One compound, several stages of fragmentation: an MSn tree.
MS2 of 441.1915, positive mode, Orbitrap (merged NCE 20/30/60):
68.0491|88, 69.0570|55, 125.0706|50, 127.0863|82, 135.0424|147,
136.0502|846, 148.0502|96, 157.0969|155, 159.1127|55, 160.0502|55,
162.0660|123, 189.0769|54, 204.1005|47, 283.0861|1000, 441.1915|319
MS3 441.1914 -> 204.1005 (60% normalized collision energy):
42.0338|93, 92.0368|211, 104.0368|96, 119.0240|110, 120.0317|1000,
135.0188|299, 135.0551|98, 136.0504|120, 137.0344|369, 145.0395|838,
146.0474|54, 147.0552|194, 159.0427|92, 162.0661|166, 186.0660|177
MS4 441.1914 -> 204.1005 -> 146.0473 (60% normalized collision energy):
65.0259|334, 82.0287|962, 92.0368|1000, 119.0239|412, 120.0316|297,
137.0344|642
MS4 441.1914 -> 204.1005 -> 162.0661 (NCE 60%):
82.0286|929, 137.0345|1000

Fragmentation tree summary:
C18H29N6O5S+ -(C8H17N2O4S)-> C10H12N4O+ -(C2H6N2)-> C8H6N2O+
C18H29N6O5S+ -(C8H17N2O4S)-> C10H12N4O+ -(C2H4N)-> C8H8N3O+
ADDUCT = [M+H]+
FORMULA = C18H28N6O5S
SMILES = N1(c2ccc(NC(=O)N3CCN(CCOC)C(=O)C3)cn2)CCN(S(C)(=O)=O)CC1
